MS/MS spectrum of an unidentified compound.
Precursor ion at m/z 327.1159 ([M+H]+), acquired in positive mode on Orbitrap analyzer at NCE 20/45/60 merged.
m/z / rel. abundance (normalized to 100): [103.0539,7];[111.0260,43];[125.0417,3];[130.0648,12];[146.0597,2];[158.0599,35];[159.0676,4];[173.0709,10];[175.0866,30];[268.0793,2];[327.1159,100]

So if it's [M+H]+, the molecule itself is 327.1159 - 1.0073 = 326.1086 Da.
Taking C18H18N2O2S from the 32 candidates at 5 ppm (-0.8 ppm error, RDBE 11).
Observed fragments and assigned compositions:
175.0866 C10H11N2O+, loss of C8H8OS
173.0709 C10H9N2O+, loss of C8H10OS
158.0599 C10H8NO+, loss of C8H11NOS
130.0648 C9H8N+, loss of C9H11NO2S
111.0260 C6H7S+, loss of C12H12N2O2
Pretty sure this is Cc1ccsc1CCC(=O)NCc1cncc(-c2ccoc2)c1 - formula checks out as C18H18N2O2S.
